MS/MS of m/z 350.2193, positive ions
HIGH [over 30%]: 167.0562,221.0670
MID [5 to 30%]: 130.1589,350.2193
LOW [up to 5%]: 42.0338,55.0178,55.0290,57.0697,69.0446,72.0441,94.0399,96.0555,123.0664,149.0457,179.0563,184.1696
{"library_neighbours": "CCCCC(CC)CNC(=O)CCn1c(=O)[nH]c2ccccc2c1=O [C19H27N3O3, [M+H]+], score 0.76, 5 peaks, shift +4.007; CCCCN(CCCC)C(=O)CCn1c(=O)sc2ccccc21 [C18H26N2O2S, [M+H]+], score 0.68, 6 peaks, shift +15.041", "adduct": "[M+H]+", "formula": "C17H27N5O3", "fragments": "221.0670 C9H9N4O3+, 167.0562 C6H7N4O2+, 130.1589 C8H20N+", "smiles": "CC(C)CN(CC(C)C)C(=O)CCn1c(=O)c2[nH]cnc2n(C)c1=O", "instrument": "Orbitrap ID-X, MSn scans merged into one pseudo-MS2", "collision_energy": "merged NCE 20/30/40/60"}
